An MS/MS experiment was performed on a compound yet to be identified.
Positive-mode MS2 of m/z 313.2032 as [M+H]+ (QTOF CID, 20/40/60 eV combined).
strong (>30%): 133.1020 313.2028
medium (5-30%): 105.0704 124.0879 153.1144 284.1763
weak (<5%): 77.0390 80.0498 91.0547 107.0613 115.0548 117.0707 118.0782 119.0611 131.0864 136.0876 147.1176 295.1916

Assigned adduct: [M+H]+. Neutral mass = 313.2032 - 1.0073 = 312.1959 Da.
Accurate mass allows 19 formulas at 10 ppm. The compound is C18H24N4O (+2.9 ppm, 9 rings plus double bonds).
Key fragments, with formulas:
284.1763 C17H22N3O+, loss of CH3N
153.1144 C7H13N4+, loss of C11H12O
133.1020 C10H13+, loss of C8H12N4O
124.0879 C6H10N3+, loss of C12H15NO
117.0707 C9H9+, loss of C9H16N4O
105.0704 C8H9+, loss of C10H16N4O
91.0547 C7H7+, loss of C11H18N4O; benzyl/tropylium
Fragment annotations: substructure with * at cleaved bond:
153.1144 *Nc1cn[nH]c1C1CCNC1
133.1020 *Cc1c(C)cc(C)cc1C
117.0707 *c1c(C)cc(C)cc1C
Output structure Cc1cc(C)c(CC(=O)Nc2cn[nH]c2C2CCNC2)c(C)c1, formula C18H24N4O.
